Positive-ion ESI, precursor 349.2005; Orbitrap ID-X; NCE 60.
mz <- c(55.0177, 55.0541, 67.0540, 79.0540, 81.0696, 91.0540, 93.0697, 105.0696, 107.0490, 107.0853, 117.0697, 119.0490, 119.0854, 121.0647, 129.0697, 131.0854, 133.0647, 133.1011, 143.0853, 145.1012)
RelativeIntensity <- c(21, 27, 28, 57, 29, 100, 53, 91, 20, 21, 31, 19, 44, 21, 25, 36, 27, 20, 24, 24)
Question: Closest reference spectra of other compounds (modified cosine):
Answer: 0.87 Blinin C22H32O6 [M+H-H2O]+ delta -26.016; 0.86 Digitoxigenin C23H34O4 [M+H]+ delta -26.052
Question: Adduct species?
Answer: [M+H]+
Question: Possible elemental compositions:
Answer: C15H29ClN4O3 (+1.2 ppm), C20H28O5 (-1.3 ppm), C21H29FOS (+2.6 ppm), C13H28N6O3S (-3.3 ppm); 16 CHNOPSFCl formulas within 5 ppm
Question: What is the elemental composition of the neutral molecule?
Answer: C20H28O5
Question: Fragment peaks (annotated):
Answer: 105.0696 C8H9+; 91.0540 C7H7+; 79.0540 C6H7+
Question: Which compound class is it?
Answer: Fatty Acyls / Eicosanoids
Question: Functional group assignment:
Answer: ester; lactone; ketone
Question: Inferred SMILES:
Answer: CCC=CCC1C(=O)C=CC1(CCCCC1CCC(=O)O1)OC(C)=O
